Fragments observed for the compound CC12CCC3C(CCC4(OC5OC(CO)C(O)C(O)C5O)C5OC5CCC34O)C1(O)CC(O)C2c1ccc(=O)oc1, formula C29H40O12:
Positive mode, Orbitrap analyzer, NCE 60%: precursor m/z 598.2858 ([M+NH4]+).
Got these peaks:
+++, >30%: m/z 69.033 [C4H5O+], 85.028 [C4H5O2+], 91.054 [C7H7+], 97.028 [C5H5O2+], 131.085 [C10H11+], 143.085 [C11H11+], 151.039 [C8H7O3+], 169.101
